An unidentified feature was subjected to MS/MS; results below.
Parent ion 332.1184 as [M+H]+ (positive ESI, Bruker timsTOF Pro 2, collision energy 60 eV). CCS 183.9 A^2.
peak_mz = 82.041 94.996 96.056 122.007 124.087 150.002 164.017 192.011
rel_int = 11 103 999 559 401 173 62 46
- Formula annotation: C15H17N5O2S
- SMILES: CCn1cnnc1CCNC(=O)c1nc(-c2cccs2)oc1C
